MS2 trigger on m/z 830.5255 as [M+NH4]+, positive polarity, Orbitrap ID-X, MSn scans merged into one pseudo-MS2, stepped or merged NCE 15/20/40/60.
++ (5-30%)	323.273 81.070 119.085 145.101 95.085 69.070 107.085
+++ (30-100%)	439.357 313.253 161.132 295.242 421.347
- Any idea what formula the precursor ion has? C43H76NO14+
- Fragment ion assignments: 439.357 C30H47O2+, 313.253 C22H33O+, 161.132 C12H17+
- What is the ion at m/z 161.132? C12H17+
- Give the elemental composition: C43H72O14
- Elucidated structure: C1=C2C(CCC(OC3OC(CO)C(O)C(O)C3O)C2(C)C)C2(C)CCC3(C)C(C(C)C(O)C(C=C(C)C)OC4OC(CO)C(O)C(O)C4O)CCC3(C)C2C1OC
- Annotated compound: Karaviloside V
